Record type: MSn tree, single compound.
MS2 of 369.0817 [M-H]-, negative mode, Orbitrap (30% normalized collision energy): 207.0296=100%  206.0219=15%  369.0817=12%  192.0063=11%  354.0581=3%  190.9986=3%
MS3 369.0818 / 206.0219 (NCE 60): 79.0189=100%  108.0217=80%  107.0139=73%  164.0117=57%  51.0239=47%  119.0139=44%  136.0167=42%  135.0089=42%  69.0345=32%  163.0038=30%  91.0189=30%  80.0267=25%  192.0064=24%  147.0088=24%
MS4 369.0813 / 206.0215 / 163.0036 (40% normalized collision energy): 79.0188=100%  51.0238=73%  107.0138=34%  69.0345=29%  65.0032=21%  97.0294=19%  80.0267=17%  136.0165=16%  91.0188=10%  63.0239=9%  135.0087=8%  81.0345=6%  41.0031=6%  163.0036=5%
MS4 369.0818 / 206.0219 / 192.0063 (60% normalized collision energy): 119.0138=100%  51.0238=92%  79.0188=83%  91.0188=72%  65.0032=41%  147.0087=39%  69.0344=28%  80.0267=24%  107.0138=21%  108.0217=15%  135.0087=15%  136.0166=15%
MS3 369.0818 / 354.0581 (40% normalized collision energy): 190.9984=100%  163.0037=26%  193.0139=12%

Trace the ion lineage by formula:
C16H17O10-, minus C6H11O5 gives C10H6O5-, minus C2H3O gives C8H3O4-
C16H17O10-, minus C6H11O5 gives C10H6O5-, minus CH2 gives C9H4O5-
C16H17O10-, minus CH3 gives C15H14O10-
1. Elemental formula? C16H18O10
2. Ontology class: Coumarins and derivatives / Coumarin glycosides
3. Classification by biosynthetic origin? Shikimates and Phenylpropanoids; Coumarins; Simple coumarins
4. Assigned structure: c1(OC)cc2ccc(=O)oc2c(OC2OC(CO)C(O)C(O)C2O)c1O
5. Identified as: Fraxin
